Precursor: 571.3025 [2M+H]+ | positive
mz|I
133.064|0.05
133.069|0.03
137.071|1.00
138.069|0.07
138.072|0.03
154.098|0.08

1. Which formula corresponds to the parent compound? C16H19N3O2
2. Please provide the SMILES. c1ccc2c(c1)CC(O)C2NC(=O)c1cc(C(C)C)[nH]n1
3. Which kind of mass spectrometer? Bruker timsTOF Pro 2
4. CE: 60 eV
5. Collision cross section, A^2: 259.5
